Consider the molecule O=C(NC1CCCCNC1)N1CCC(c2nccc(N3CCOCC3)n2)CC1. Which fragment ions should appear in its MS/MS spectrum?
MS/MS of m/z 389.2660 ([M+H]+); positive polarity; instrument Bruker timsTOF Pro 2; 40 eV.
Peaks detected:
strong (>30%): 141.1026 [C7H13N2O+] 249.1713 [C13H21N4O+]
medium (5-30%): 98.0968 [C6H12N+] 232.1447 [C13H18N3O+] 247.1556 [C13H19N4O+] 275.1506 [C14H19N4O2+]
